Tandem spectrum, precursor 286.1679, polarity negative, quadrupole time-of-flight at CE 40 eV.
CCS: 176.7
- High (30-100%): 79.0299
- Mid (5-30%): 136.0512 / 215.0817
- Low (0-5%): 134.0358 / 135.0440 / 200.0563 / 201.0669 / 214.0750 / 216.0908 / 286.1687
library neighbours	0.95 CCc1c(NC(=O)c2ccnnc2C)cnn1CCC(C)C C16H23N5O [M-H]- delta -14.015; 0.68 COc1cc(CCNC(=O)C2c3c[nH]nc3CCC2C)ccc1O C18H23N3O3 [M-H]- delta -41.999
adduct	[M-H]-
formula	C15H21N5O
precursor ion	C15H20N5O-
fragments	215.0817 C10H9N5O-, 136.0512 C6H6N3O-, 79.0299 C4H3N2-
smiles	n1(CCC(C)C)ncc(NC(=O)c2ccnnc2)c1CC
